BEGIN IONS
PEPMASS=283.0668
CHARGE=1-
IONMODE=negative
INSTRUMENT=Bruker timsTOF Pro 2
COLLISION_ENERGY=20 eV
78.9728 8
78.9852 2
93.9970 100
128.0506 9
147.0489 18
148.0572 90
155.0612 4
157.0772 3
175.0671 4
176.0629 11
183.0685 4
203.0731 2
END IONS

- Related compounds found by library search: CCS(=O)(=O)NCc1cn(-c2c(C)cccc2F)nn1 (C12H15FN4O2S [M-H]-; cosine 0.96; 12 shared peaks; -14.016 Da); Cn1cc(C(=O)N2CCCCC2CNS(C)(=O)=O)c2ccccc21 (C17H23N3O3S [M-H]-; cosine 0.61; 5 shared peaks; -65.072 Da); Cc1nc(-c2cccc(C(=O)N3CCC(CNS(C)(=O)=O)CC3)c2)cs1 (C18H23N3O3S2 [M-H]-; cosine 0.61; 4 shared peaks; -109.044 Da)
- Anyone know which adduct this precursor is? [M-H]-
- State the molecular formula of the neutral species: C11H13FN4O2S
- Ion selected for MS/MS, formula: C11H12FN4O2S-
- Main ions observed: 176.0629 C9H7FN3-, 93.9970 CH4NO2S-, 78.9728 HNO2S-
- Enter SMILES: Cc1cccc(F)c1-n1cc(CNS(C)(=O)=O)nn1
